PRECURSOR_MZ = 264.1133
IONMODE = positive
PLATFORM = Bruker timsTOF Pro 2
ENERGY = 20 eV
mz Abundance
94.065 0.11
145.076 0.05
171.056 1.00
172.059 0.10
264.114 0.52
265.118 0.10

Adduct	[M+H]+
Formula	C16H13N3O
Smiles	O=C(Nc1ccccc1)c1c[nH]nc1-c1ccccc1
